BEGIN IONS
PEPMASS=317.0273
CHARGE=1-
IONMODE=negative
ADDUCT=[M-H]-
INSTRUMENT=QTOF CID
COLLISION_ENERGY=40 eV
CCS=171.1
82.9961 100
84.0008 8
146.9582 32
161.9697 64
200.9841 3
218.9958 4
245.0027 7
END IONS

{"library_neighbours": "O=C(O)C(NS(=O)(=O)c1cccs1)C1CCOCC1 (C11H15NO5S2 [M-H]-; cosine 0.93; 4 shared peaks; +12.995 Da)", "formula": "C11H14N2O5S2", "fragments": "161.9697 C4H4NO2S2-; 146.9582 C4H3O2S2-; 82.9961 C4H3S-", "smiles": "O=C(CNS(=O)(=O)c1cccs1)NC1CC(C(=O)O)C1"}
